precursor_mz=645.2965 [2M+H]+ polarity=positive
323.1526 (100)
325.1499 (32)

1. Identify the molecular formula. C17H23ClN2O2
2. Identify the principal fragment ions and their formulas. 323.1526 C17H24ClN2O2+
3. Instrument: Bruker timsTOF Pro 2
4. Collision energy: 20 eV
5. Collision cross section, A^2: 252.9
